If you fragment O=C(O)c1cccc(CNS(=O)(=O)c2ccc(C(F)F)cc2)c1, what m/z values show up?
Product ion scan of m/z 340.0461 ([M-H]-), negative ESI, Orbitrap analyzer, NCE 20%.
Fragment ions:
m/e	rel. int.	Ion
340.0461	1.00	C15H12F2NO4S-
296.0560	0.17	C14H12F2NO2S-
61.9879	0.16
159.0230	0.09
63.9620	0.08	O2S-
205.0010	0.05	C7H5F2NO2S-
